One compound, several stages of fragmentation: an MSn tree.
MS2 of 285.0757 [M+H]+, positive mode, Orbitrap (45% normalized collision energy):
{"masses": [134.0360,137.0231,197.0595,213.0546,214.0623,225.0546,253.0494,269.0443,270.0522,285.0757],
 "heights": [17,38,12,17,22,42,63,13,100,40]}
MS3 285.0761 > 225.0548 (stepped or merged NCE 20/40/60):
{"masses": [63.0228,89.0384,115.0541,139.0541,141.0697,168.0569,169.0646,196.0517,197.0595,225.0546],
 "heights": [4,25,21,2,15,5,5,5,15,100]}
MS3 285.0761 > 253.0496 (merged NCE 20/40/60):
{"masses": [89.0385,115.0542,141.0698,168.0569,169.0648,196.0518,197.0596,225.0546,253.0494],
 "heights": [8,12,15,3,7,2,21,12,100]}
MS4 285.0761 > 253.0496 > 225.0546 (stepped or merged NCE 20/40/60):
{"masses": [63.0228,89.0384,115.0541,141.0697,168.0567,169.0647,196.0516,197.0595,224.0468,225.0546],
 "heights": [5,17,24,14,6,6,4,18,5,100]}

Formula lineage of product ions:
C16H13O5+ -(C2H4O2)-> C14H9O3+
C16H13O5+ -(CH4O)-> C15H9O4+ -(CO)-> C14H9O3+
- Which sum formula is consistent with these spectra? C16H12O5
- Is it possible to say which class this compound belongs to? Isoflavonoids
- Biosynthetic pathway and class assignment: Shikimates and Phenylpropanoids; Isoflavonoids
- SMILES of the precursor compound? c1(-c2coc3cc(O)ccc3c2=O)ccc(O)c(OC)c1
- Name: 3'-Methoxydaidzein
